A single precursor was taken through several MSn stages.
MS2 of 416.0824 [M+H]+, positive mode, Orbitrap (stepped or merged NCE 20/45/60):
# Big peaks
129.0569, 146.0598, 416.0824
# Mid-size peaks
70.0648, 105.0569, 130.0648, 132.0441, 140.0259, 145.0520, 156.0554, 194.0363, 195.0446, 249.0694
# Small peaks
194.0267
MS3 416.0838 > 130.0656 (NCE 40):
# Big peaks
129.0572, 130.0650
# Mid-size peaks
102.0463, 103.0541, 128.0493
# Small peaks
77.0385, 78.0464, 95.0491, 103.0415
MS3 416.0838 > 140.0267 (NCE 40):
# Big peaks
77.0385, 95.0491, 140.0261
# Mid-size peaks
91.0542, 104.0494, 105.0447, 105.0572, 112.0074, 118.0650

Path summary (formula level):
C20H19ClN3O3S+ -(C11H11ClN2O3S)-> C9H8N+
C20H19ClN3O3S+ -(C13H12N2O3S)-> C7H7ClN+
1. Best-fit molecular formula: C20H18ClN3O3S
2. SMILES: CN(C1CCN(c2ccccc2Cl)C1=O)S(=O)(=O)c1cccc2cnccc12
